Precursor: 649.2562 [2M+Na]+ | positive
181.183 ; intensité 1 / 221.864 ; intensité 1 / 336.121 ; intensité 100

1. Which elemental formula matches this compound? C16H16FN5O
2. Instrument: Bruker timsTOF Pro 2
3. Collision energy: 20/40/60 eV combined
4. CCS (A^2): 236.3
